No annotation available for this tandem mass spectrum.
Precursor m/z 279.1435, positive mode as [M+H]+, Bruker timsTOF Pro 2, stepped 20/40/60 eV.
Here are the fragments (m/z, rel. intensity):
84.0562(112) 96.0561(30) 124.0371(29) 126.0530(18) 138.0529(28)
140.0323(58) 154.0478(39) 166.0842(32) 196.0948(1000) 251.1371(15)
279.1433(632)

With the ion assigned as [M+H]+, the free molecule has mass 279.1435 - 1.0073 = 278.1362.
formula_candidates=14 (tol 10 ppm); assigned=C11H17F3N4O; error=+2.8 ppm; rdbe=4
With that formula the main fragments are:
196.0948 C8H13F3NO+, loss of C3H5N3
166.0842 C7H11F3N+, loss of C4H7N3O
154.0478 C5H7F3NO+, loss of C6H11N3
140.0323 C4H5F3NO+, loss of C7H13N3
84.0562 C3H6N3+, loss of C8H12F3NO
Fragment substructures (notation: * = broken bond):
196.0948 *CN1CC(C(F)(F)F)OC(C)(C)C1
84.0562 *c1cnnn1C
All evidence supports C11H17F3N4O with the connectivity Cn1nncc1CN1CC(C(F)(F)F)OC(C)(C)C1.
